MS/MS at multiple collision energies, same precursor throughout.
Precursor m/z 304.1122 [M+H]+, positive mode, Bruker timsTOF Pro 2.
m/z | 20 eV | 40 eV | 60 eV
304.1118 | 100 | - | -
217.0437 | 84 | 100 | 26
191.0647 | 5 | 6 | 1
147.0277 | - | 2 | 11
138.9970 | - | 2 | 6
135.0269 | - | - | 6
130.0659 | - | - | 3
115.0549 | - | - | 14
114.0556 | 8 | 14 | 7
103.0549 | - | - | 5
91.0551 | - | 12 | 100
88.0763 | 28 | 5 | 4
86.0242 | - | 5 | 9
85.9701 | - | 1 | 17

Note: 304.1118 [C15H18N3O2S+] is the top peak at low CE, replaced by 91.0551 [C7H7+] once the energy is high.
- Write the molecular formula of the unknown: C15H17N3O2S
- Top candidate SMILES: O=C(Nc1ncc(Cc2ccccc2)s1)N1CCC(O)C1
